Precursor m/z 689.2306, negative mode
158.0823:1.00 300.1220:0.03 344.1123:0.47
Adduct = [2M-H]-
Formula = C16H18F3NO4
Fragments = 300.1220 C15H17F3NO2-; 158.0823 C7H12NO3-
Rdbe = 7
Smiles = O=C(O)CN(C(=O)Cc1ccccc1C(F)(F)F)C1CCOCC1
Name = 2-[N-(oxan-4-yl)-2-[2-(trifluoromethyl)phenyl]acetamido]acetic acid
Instrument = Bruker timsTOF Pro 2
Collision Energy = 40 eV
Ccs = 250.7
